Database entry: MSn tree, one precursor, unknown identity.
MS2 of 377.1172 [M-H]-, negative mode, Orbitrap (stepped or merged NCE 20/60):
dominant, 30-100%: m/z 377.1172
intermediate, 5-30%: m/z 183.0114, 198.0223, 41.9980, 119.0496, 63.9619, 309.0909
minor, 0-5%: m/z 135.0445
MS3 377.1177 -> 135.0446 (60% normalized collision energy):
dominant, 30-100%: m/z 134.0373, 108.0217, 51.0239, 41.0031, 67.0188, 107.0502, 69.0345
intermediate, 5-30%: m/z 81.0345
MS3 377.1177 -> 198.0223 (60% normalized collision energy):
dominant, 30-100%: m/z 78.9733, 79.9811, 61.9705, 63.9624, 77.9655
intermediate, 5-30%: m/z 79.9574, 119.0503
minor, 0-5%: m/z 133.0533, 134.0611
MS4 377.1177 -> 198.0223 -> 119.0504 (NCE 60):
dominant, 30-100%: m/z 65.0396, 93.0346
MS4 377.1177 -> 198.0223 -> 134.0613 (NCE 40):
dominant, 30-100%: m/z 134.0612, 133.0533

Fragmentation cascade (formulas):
C18H21N2O5S- -(C10H14N2O3S)-> C8H7O2-
C18H21N2O5S- -(C10H13NO2)-> C8H8NO3S- -(HNO2S)-> C8H7O-
C18H21N2O5S- -(C10H13NO2)-> C8H8NO3S- -(O2S)-> C8H8NO-
{"formula": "C18H22N2O5S", "smiles": "O=C(NS(=O)(=O)c1ccc2c(c1)CCO2)C1CCN(C(=O)C2CC2)CC1"}
